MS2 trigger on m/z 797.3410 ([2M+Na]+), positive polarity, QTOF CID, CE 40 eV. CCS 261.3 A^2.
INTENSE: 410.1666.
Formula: C18H24F3N3O3
